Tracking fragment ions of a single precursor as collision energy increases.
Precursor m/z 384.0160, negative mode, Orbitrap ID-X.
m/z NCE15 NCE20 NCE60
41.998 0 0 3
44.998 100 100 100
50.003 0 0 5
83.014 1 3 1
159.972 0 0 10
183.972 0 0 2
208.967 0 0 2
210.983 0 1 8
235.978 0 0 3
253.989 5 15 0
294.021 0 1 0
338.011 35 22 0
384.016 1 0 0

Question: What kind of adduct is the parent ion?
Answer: [M+HCOO]-
Question: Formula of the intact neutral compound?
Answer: C14H11Cl2N3O3
Question: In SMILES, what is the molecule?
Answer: O=C1CC(NC(=O)c2cn(-c3ccc(Cl)c(Cl)c3)cn2)CO1
